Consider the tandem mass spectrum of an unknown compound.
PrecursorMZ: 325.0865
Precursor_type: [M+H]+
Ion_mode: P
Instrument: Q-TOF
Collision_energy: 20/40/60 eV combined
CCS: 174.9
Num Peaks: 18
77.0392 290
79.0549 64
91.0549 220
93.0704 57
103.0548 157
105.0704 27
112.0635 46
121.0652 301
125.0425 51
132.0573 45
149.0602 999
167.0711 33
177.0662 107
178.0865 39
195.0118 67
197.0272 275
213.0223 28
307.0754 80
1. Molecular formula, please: C14H16N2O5S
2. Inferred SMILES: CCc1oncc1NS(=O)(=O)c1cc(C(=O)O)cc(C)c1C
